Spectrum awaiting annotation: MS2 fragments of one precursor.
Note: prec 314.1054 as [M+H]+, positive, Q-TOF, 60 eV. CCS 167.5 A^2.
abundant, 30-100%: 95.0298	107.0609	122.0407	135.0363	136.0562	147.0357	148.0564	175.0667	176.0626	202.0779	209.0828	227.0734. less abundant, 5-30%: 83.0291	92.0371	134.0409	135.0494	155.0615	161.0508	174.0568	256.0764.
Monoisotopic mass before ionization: 313.0975
Precursor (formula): C15H13FN5O2+
Top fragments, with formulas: 95.0298 C6H4F+
What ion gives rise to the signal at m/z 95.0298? C6H4F+
Identify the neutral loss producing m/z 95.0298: C9H9N5O2
Anyone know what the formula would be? C15H12FN5O2
How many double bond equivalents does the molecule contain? 12
What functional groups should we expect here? benzene ring, imidazole, pyrimidine, aryl fluoride
Please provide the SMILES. Cc1cn2c3c(=O)[nH]c(=O)n(C)c3nc2n1-c1ccccc1F
Exam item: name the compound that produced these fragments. 8-(2-fluorophenyl)-1,7-dimethyl-1H,2H,3H,4H,8H-imidazo[1,2-g]purine-2,4-dione
